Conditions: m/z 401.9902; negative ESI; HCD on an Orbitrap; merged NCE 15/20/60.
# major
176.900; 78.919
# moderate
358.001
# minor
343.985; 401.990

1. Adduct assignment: [M-H]-
2. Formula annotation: C17H14BrN3O2S
3. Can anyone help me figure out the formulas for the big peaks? 358.001 C16H13BrN3S-; 176.900 C2BrN3S-; 78.919 Br-
4. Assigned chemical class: Triazoles
5. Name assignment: Lesinurad
6. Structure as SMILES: O=C(O)CSc1nnc(Br)n1-c1ccc(C2CC2)c2ccccc12
